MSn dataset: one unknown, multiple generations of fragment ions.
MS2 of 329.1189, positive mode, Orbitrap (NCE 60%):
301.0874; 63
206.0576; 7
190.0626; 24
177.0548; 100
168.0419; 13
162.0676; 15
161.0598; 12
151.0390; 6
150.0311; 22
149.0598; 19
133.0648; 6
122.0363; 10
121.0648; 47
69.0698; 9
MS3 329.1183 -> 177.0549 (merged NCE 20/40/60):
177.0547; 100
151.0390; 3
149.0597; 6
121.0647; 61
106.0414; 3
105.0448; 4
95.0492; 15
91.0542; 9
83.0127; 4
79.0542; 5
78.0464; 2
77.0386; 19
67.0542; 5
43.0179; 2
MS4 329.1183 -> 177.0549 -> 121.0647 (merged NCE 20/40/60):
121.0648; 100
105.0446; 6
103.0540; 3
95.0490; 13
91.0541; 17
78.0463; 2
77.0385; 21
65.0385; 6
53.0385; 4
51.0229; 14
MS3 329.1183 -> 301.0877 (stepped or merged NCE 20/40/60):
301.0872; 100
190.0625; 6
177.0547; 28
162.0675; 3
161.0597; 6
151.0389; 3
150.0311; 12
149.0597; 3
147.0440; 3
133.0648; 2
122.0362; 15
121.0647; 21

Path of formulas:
C19H18FO4+ -(C9H9FO)-> C10H9O3+ -(C2O2)-> C8H9O+
C19H18FO4+ -(C2H4)-> C17H14FO4+
- What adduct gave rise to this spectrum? [M+H]+
- Neutral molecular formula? C19H17FO4
- Write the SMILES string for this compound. CCOc1ccc2c(=O)c(Oc3ccc(F)cc3)c(C)oc2c1C
